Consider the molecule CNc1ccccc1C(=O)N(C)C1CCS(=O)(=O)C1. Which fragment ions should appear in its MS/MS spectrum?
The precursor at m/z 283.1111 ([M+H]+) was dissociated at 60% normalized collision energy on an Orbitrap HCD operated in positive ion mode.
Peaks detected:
abundant (over 30%) | 134.0597 [C8H8NO+] / 106.0648 [C7H8N+] / 91.0539 [C7H7+]
less abundant (5 to 30%) | 116.0491 [C8H6N+] / 109.0644 / 95.0488 [C6H7O+] / 79.0539 [C6H7+]
low abundance (up to 5%) | 132.0441 [C8H6NO+]
